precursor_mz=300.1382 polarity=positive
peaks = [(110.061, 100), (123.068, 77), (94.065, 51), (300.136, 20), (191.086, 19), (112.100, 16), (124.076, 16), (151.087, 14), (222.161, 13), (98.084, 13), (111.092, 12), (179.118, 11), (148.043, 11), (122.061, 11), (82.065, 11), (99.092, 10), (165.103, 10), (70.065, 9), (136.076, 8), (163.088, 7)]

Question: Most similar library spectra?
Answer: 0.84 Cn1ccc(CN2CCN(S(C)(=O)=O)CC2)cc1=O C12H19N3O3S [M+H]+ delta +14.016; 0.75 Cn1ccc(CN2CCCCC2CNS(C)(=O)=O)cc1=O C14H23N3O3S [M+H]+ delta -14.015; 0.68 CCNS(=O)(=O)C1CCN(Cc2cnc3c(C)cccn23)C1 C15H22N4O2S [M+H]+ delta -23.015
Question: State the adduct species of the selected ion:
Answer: [M+H]+
Question: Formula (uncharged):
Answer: C13H21N3O3S
Question: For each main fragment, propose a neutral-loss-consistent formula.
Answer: 191.086 C7H15N2O2S+; 123.068 C7H9NO+; 112.100 C6H12N2+; 110.061 C6H8NO+; 94.065 C6H8N+
Question: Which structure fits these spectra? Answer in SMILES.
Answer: Cn1ccc(CN2CCCN(S(C)(=O)=O)CC2)cc1=O
Question: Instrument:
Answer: Bruker timsTOF Pro 2
Question: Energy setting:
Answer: 40 eV
Question: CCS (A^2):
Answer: 160.1
